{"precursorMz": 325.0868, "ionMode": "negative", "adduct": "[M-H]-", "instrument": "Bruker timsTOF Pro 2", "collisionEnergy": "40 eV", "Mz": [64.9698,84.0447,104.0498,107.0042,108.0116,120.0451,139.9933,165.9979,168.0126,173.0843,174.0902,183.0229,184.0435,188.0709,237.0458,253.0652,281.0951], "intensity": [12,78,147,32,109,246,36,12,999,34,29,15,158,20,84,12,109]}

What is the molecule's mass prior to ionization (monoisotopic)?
326.0936
Which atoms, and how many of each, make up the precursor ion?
C14H17N2O5S-
Assign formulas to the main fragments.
281.0951 C13H17N2O3S-; 184.0435 C8H10NO2S-; 173.0843 C11H11NO-; 168.0126 C7H6NO2S-; 139.9933 C6H4O2S-; 108.0116 C2H6NO2S-; 104.0498 C7H6N-; 84.0447 C4H6NO-
Ion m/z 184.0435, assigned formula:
C8H10NO2S-
What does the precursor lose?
CO2 (carbon dioxide) to 281.0951
Identify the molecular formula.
C14H18N2O5S
Double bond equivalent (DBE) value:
7
Structural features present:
carboxylic acid, amide, sulfonamide, benzene ring
Structure, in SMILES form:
CCNS(=O)(=O)c1ccc(CNC(=O)C2(C(=O)O)CC2)cc1
Molecule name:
1-({[4-(ethylsulfamoyl)phenyl]methyl}carbamoyl)cyclopropane-1-carboxylic acid
